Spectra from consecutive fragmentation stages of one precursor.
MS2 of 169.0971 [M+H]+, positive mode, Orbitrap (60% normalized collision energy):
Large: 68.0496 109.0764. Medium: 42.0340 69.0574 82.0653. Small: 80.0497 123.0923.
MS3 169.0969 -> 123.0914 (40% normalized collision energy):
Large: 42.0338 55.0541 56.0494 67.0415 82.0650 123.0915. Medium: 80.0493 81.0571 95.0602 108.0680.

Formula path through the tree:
C8H13N2O2+ -(CH2O2)-> C7H11N2+
Formula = C8H12N2O2
Smiles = C(CC(=O)O)c1cn(C)nc1C
